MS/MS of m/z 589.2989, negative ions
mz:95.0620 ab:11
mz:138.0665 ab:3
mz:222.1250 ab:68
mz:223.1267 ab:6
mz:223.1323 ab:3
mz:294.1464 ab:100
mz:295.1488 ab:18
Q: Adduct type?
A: [2M-H]-
Q: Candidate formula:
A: C14H21N3O4
Q: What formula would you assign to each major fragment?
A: 294.1464 C14H20N3O4-; 222.1250 C11H16N3O2-; 95.0620 C5H7N2-
Q: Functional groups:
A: carboxylic acid, amide, pyrazole
Q: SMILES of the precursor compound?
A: CCn1cc(C(=O)N(CCC(=O)O)CC2CCCO2)cn1
Q: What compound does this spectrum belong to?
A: 3-[1-(1-ethyl-1H-pyrazol-4-yl)-N-[(oxolan-2-yl)methyl]formamido]propanoic acid
Q: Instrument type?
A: Bruker timsTOF Pro 2
Q: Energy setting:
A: 20/40/60 eV combined
Q: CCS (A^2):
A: 238.1
